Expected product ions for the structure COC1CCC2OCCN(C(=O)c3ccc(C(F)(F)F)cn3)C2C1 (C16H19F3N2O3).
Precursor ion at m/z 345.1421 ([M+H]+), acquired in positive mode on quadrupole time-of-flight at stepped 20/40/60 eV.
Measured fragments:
77.039|23
79.054|47
126.015|37
146.022|595
173.033|326
174.019|183
217.059|999
313.116|96
345.143|114
CCS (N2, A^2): 174.1
